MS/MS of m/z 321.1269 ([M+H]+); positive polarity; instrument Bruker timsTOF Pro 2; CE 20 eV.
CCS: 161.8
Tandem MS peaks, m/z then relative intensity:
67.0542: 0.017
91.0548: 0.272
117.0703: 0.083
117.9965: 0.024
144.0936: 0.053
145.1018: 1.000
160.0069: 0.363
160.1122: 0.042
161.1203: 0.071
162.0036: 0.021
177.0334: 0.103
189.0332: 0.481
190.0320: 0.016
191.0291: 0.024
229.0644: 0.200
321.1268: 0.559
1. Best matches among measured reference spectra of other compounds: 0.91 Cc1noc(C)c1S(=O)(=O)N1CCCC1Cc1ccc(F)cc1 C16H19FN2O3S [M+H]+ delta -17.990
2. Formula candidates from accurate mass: C16H20N2O3S (+0.5 ppm), C17H13FN6 (+3.3 ppm), C13H19ClF2N4O (-6.0 ppm), C8H19ClF2N6O3 (+6.6 ppm), C15H23Cl2FN2 (-8.1 ppm); 55 CHNOPSFCl formulas within 10 ppm
3. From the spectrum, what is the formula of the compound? C16H20N2O3S
4. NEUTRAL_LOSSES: C7H8 (toluene) to 229.0644
5. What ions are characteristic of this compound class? 91.0548 = benzyl/tropylium
6. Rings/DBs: 8
7. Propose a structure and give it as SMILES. Cc1noc(C)c1S(=O)(=O)N1CCCC1Cc1ccccc1
8. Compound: 4-[(2-benzylpyrrolidin-1-yl)sulfonyl]-3,5-dimethyl-1,2-oxazole
